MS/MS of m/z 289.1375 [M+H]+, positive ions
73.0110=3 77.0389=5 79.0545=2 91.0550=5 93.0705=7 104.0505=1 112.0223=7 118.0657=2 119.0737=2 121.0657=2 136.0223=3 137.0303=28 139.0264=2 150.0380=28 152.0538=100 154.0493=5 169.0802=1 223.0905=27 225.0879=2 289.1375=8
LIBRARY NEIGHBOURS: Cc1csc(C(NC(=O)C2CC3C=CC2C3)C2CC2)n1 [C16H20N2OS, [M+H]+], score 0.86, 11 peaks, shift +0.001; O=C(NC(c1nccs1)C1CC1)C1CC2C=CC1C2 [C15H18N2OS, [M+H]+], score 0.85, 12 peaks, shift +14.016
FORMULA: C16H20N2OS
FRAGMENTS: 152.0538 C8H10NS+; 150.0380 C8H8NS+; 137.0303 C7H7NS+
NAME: N-[cyclopropyl(5-methyl-1,3-thiazol-2-yl)methyl]bicyclo[2.2.1]hept-5-ene-2-carboxamide
SMILES: C1=CC2CC1CC2C(=O)NC(c1ncc(C)s1)C1CC1
INSTRUMENT: Bruker timsTOF Pro 2
COLLISION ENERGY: 20/40/60 eV combined
CCS: 166.8
